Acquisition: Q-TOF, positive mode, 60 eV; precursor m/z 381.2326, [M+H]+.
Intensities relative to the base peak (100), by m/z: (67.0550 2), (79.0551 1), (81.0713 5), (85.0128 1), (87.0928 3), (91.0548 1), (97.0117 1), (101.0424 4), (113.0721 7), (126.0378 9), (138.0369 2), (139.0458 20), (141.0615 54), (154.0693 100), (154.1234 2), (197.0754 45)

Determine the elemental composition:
C19H32N4O2S
Structure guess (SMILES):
CCc1nc(CCNC(=O)N2CCN(C)C3(CCOCC3)CC2)sc1C
Exam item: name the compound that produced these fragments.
N-[2-(4-ethyl-5-methyl-1,3-thiazol-2-yl)ethyl]-7-methyl-3-oxa-7,10-diazaspiro[5.6]dodecane-10-carboxamide
